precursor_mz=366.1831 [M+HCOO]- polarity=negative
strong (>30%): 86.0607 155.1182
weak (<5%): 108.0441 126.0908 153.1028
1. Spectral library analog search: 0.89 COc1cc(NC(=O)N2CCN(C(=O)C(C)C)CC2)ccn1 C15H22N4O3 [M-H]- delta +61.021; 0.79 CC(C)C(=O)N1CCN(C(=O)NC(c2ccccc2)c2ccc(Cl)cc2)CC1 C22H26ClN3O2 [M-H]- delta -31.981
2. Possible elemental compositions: C17H24FN3O2 (-1.1 ppm), C15H23F4N3 (+6.5 ppm), C17H27N3OS (-8.1 ppm), C13H28N3O4P (+9.8 ppm); 17 CHNOPSFCl formulas within 10 ppm
3. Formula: C17H24FN3O2
4. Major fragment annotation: 155.1182 C8H15N2O-; 126.0908 C7H12NO-; 86.0607 C4H8NO-
5. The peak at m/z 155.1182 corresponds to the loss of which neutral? C10H10FNO3
6. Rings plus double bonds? 7
7. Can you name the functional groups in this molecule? amide, urea, benzene ring, piperidine, aryl fluoride
8. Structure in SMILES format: CCNC(=O)C1CCCN(C(=O)NC(C)c2cccc(F)c2)C1
9. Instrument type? Bruker timsTOF Pro 2
10. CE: 60 eV
11. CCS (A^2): 187.4
